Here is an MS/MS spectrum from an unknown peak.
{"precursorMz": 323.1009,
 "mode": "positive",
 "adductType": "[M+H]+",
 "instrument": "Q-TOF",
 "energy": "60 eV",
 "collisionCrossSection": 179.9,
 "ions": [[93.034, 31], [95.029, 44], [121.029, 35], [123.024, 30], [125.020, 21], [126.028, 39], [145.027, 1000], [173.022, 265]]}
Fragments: 173.022 C8H4F3O+, 145.027 C7H4F3+, 126.028 C7H4F2+
Formula: C16H13F3N2O2
Rdbe: 10
Groups: amide; benzene ring; trifluoromethyl
Smiles: CNC(=O)c1ccc(NC(=O)c2ccc(C(F)(F)F)cc2)cc1
